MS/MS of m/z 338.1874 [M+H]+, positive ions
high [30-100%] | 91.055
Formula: C20H23N3O2
Fragments: 91.055 C7H7+
Diagnostic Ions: 91.055 = benzyl/tropylium
Groups: urea; benzene ring; pyridine; piperidine; pyrrolidine
Smiles: CC1(C)C2CN(C(=O)Nc3cccn(Cc4ccccc4)c3=O)CC21
Instrument: Bruker timsTOF Pro 2
Collision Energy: 60 eV
Ccs: 186.8
